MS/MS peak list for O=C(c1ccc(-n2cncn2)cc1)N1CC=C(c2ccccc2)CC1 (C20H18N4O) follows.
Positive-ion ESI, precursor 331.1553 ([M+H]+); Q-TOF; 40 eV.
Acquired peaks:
strong (>30%): 172.051 [C9H6N3O+] 201.078 [C10H9N4O+]
medium (5-30%): 118.029 [C7H4NO+] 145.040 145.064 [C10H9O+] 158.072
weak (<5%): 128.062 [C10H8+] 174.065 331.155 [C20H19N4O+]
Ion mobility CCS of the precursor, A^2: 199.1
